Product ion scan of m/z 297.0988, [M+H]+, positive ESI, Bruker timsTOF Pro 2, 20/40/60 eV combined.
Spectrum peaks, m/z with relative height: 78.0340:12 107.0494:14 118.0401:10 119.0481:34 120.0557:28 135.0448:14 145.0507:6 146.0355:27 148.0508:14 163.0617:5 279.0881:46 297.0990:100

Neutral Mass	296.0909
Precursor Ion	C15H13N4O3+
Fragments	279.0881 C15H11N4O2+; 148.0508 C7H6N3O+; 146.0355 C7H4N3O+; 120.0557 C6H6N3+; 119.0481 C8H7O+
Neutral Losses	H2O (water) to 279.0881
Formula	C15H12N4O3
Rdbe	12
Groups	carboxylic acid; amide; benzene ring; pyridine
Smiles	O=C(O)c1ccc(CNC(=O)c2ccc3nncn3c2)cc1
